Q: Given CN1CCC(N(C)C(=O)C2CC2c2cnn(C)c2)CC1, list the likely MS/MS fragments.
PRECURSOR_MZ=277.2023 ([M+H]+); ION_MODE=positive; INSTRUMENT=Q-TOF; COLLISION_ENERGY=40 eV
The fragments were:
(149.0715,66),(134.0479,12),(131.0598,7),(122.0605,10),
(121.0765,92),(108.0447,12),(106.0520,8),(105.0447,7),
(104.0501,9),(98.0967,100),(96.0808,6),(94.0651,31),
(93.0570,5),(93.0447,8),(80.0496,23),(70.0652,17)
